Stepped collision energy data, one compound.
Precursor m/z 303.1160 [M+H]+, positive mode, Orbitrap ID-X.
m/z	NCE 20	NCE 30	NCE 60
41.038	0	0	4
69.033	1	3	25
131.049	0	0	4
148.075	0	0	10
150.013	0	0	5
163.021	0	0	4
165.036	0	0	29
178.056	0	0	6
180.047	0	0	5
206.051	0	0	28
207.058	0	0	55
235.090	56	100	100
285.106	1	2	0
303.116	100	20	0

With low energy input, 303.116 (C16H19N2O2S+) is the prominent product ion; with high energy input, 235.090 (C12H15N2OS+) is.
Q: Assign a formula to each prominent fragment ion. 235.090 C12H15N2OS+, 207.058 C10H11N2OS+, 206.051 C10H10N2OS+, 69.033 C4H5O+. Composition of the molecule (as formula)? C16H18N2O2S. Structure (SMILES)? CCOc1ccc(-c2nc(NC(=O)C3CC3)sc2C)cc1.
